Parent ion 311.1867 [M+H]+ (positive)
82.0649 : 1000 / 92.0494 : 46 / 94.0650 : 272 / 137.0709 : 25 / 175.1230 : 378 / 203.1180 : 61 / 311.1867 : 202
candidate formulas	C18H22N4O (+0.2 ppm), C10H24ClFN8 (-0.7 ppm), C15H31FOS2 (-2.0 ppm), C10H26N6O3S (+2.3 ppm); 10 CHNOPSFCl formulas within 5 ppm
formula	C18H22N4O
smiles	O=c1ccc(C2CC2)nn1C1CCN(Cc2cccnc2)CC1
instrument	Orbitrap ID-X
collision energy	30% (normalized)
